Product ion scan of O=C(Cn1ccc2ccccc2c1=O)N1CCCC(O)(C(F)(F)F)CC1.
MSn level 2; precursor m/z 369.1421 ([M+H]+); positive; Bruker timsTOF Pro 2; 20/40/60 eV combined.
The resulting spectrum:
(128.0497,50) [C9H6N+]
(158.0608,74)
(186.0555,100) [C11H8NO2+]
Ion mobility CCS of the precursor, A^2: 176.9
